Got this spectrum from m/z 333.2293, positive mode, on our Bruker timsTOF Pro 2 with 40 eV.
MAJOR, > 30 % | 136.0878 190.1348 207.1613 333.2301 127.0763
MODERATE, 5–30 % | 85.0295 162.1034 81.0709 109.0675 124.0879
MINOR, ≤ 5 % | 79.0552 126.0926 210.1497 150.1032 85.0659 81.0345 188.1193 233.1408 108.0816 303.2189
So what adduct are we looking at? [M+H]+
Neutral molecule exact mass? 332.2212
Identify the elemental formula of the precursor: C18H29N4O2+
Peak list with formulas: 207.1613 C11H19N4+, 190.1348 C11H16N3+, 136.0878 C7H10N3+
The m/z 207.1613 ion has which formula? C11H19N4+
Single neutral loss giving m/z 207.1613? C7H10O2
Which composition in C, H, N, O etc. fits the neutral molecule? C18H28N4O2
Unsaturation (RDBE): 7
Key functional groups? amide; piperidine; pyrimidine
Deduced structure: CCc1cc(N2CCC(NC(=O)CCC3CCCO3)CC2)ncn1
